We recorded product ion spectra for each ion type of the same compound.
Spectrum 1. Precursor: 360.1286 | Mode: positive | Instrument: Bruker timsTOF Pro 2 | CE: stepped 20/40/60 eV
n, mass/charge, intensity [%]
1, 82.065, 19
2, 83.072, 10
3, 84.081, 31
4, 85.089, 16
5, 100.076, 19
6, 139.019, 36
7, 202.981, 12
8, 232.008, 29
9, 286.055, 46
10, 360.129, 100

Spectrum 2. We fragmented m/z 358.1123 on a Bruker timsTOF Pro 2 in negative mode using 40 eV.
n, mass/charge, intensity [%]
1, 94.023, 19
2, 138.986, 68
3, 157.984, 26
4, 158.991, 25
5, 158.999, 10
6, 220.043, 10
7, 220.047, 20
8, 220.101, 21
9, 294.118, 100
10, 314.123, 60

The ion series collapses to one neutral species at 359.1213 from 360.1286 as [M+H]+, 359.1196 from 358.1123 as [M-H]-.
Formula	C16H22FNO5S
Fragments	from the [M+H]+ precursor, 286.055 C12H13FNO4S+, 232.008 C8H7FNO4S+, 139.019 C7H4FO2+, 100.076 C5H10NO+, 84.081 C5H10N+
Smiles	CC(C)COC1CCN(S(=O)(=O)c2ccc(C(=O)O)c(F)c2)CC1
